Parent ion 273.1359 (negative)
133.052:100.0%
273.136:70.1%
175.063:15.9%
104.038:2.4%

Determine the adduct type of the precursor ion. [M-H]-. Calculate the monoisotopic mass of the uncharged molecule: 274.1430. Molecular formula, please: C14H18N4O2. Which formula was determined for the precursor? C14H17N4O2-. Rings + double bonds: 8. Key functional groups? amide; alcohol; benzene ring. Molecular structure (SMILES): n1nc2cc(NC(=O)CC3(O)CCCCC3)ccc2[nH]1. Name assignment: N-(1H-1,2,3-benzotriazol-5-yl)-2-(1-hydroxycyclohexyl)acetamide. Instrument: Bruker timsTOF Pro 2. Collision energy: 20/40/60 eV combined. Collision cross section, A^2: 168.8.
